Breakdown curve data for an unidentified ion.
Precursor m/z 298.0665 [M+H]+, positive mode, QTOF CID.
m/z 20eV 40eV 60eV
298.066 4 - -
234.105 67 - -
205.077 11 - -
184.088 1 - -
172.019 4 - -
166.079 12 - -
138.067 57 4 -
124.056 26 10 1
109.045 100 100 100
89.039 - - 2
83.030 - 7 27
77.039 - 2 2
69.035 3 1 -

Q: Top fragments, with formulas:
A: 109.045 C7H6F+
Q: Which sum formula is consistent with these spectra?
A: C12H12FN3O3S
Q: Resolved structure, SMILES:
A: O=S(=O)(Cc1ccccc1F)Nc1noc(C2CC2)n1
